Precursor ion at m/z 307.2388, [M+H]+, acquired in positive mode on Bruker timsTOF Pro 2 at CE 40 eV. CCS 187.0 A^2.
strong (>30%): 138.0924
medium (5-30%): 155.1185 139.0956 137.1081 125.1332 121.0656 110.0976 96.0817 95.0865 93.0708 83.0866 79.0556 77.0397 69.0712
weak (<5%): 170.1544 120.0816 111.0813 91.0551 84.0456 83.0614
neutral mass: 306.2307
formula: C18H30N2O2
fragments: 155.1185 C8H15N2O+, 138.0924 C8H12NO+, 137.1081 C8H13N2+, 125.1332 C9H17+, 110.0976 C7H12N+, 93.0708 C7H9+, 83.0866 C6H11+, 69.0712 C5H9+
groups: amide; lactam
name: N-(2-cyclopropyl-6-oxopiperidin-3-yl)-3,3,5-trimethylcyclohexane-1-carboxamide
smiles: CC1CC(C(=O)NC2CCC(=O)NC2C2CC2)CC(C)(C)C1
